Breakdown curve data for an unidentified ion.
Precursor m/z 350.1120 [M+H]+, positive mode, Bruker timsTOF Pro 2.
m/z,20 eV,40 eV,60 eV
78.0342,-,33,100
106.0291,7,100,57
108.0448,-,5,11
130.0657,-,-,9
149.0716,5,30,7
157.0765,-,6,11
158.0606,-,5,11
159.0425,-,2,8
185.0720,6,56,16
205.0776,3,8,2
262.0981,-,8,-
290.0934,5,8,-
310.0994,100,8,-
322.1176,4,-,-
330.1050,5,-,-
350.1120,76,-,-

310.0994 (C17H13FN3O2+) dominates at low energy and 78.0342 (C5H4N+) at high energy.
Fragments: 310.0994 C17H13FN3O2+; 158.0606 C10H8NO+; 157.0765 C10H9N2+; 108.0448 C6H6NO+; 106.0291 C6H4NO+; 78.0342 C5H4N+
Formula: C17H14F3N3O2
Name: 4-(pyridine-3-carbonyl)-3-[2-(trifluoromethyl)phenyl]piperazin-2-one
Smiles: O=C1NCCN(C(=O)c2cccnc2)C1c1ccccc1C(F)(F)F
